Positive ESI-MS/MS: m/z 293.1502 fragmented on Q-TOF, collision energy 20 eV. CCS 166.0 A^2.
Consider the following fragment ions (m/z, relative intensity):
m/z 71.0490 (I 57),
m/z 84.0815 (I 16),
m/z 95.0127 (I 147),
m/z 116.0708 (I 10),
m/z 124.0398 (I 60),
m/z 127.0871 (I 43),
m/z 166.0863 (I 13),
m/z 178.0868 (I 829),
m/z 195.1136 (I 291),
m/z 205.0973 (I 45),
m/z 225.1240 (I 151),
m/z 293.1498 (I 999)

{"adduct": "[M+H]+", "precursor_ion": "C15H21N2O4+", "fragments": "225.1240 C11H17N2O3+; 195.1136 C10H15N2O2+; 178.0868 C10H12NO2+", "formula": "C15H20N2O4", "rdbe": "7", "smiles": "O=C(NC1CCN(C(=O)c2ccco2)CC1)C1CCCO1"}
